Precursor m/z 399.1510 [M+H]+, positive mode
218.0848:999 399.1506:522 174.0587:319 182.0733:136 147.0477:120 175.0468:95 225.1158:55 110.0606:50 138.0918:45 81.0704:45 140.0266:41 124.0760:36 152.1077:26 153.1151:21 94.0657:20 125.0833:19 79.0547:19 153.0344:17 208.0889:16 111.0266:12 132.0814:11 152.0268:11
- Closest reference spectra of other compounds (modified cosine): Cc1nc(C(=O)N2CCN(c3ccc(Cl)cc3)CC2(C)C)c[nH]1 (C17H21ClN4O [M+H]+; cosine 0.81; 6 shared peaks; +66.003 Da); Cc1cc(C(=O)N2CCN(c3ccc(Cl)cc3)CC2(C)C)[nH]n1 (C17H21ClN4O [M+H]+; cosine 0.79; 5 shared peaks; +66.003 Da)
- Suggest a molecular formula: C19H27ClN2O3S
- Interpreted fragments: 218.0848 C9H16NO3S+, 182.0733 C10H13ClN+, 174.0587 C7H12NO2S+
- Best-matching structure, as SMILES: CC1(C)CN(c2ccc(Cl)cc2)CCN1C(=O)CC1CCCS(=O)(=O)C1
- MS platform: Bruker timsTOF Pro 2
- Collision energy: 20/40/60 eV combined
- Collision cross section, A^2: 189.5
